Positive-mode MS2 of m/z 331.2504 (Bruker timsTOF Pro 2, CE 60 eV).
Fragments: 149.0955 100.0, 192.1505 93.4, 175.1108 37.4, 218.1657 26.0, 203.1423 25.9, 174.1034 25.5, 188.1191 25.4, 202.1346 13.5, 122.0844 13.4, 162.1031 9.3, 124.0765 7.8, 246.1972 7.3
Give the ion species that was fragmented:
[M+H]+
Empirical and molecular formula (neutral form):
C19H30N4O
What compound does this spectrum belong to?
1-{1-[4,6-dimethyl-5-(2-methylpropyl)pyrimidin-2-yl]piperidin-4-yl}pyrrolidin-2-one
Inferred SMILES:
Cc1nc(N2CCC(N3CCCC3=O)CC2)nc(C)c1CC(C)C
